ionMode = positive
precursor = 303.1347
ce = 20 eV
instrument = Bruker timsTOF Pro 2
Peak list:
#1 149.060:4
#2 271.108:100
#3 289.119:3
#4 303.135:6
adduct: [M+H]+
formula: C16H18N2O4
precursor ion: C16H19N2O4+
neutral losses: CH4O (methanol) to 271.108
groups: ester, amide, methoxy, benzene ring
smiles: COC(=O)c1ccc(CNC(=O)Cc2c(C)noc2C)cc1
name: methyl 4-{[2-(3,5-dimethyl-1,2-oxazol-4-yl)acetamido]methyl}benzoate
